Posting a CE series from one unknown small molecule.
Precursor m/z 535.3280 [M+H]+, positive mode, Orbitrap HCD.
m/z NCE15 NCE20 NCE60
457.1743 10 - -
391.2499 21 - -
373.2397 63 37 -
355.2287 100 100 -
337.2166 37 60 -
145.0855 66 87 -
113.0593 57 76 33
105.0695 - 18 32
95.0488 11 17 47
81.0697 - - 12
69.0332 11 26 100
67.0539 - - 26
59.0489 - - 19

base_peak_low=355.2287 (C23H31O3+); base_peak_high=69.0332 (C4H5O+)
Annotate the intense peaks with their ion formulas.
391.2499 C23H35O5+, 373.2397 C23H33O4+, 355.2287 C23H31O3+, 337.2166 C23H29O2+, 145.0855 C7H13O3+, 113.0593 C6H9O2+, 105.0695 C8H9+, 95.0488 C6H7O+
Neutral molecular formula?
C30H46O8
Annotation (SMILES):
COC1CC(OC2CCC3(C)C4CCC5(C)C(C6=CC(=O)OC6)CCC5(O)C4CCC3(O)C2)OC(C)C1O
Proper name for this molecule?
Periplocymarin
